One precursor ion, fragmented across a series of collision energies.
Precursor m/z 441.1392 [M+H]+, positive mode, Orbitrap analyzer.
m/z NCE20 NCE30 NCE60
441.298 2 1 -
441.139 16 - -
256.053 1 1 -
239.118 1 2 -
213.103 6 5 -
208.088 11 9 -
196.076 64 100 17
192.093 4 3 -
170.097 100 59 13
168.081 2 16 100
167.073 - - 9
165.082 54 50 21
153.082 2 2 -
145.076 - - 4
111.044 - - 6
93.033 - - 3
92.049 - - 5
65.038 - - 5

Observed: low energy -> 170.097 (C12H12N+) base peak; high energy -> 168.081 (C12H10N+) base peak.
1. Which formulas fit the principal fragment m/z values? 208.088 C10H11FN3O+; 196.076 C13H10NO+; 170.097 C12H12N+; 168.081 C12H10N+; 165.082 C9H10FN2+
2. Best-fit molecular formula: C22H21FN4O3S
3. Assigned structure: N1(C)c2ccc(F)cc2N(CCNC(=O)N(c2ccccc2)c2ccccc2)S1(=O)=O
